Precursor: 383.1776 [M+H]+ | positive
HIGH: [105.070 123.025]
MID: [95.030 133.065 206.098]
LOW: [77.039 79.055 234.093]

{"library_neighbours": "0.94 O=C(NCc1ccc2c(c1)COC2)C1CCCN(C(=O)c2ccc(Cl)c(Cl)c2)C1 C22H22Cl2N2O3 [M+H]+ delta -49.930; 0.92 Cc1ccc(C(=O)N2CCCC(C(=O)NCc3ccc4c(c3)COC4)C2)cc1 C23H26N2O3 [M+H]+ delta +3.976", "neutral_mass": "382.1693", "candidate_formulas": "C14H22N8O5 (-2.6 ppm), C22H23FN2O3 (+2.8 ppm), C22H23F5 (-4.4 ppm), C9H23ClF4N10 (-7.5 ppm); 86 CHNOPSFCl formulas within 10 ppm", "formula": "C22H23FN2O3", "precursor_ion": "C22H24FN2O3+", "rdbe": "12", "smiles": "O=C(NCc1ccc2c(c1)COC2)C1CCCN(C(=O)c2ccc(F)cc2)C1", "instrument": "Bruker timsTOF Pro 2", "collision_energy": "40 eV", "ccs": "194.3"}
